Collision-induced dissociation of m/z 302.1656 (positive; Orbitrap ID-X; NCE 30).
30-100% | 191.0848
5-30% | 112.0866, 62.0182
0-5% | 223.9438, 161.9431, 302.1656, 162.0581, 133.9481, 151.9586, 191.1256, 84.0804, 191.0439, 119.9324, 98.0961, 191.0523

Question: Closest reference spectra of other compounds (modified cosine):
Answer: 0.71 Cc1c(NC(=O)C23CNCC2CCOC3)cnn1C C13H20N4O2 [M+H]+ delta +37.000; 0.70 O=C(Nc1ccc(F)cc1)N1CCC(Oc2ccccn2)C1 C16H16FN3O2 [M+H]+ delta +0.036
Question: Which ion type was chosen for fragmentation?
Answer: [M+H]+
Question: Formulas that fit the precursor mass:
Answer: C9H24FN5O3S (-0.2 ppm), C10H17F2N9 (+2.7 ppm), C9H22ClF2N7 (-3.3 ppm), C12H23N5O2S (+3.6 ppm); 10 CHNOPSFCl formulas within 5 ppm
Question: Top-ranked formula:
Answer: C12H23N5O2S
Question: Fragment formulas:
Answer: 191.0848 C7H15N2O2S+, 112.0866 C5H10N3+, 62.0182 C2H6S+
Question: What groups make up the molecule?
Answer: tertiary amine, sulfonamide, piperidine
Question: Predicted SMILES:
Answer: CCn1c(C)nnc1CN1CCCCC1CS(N)(=O)=O
